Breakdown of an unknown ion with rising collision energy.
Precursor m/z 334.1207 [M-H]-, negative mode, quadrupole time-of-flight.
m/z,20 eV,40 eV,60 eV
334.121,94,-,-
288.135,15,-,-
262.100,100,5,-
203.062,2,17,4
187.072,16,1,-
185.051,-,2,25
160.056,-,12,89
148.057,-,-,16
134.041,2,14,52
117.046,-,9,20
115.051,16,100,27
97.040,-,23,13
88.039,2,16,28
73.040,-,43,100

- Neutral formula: C16H18FN3O4
- SMILES: CC(=O)NC(Cc1c[nH]c2cc(F)ccc12)C(=O)NCCC(=O)O
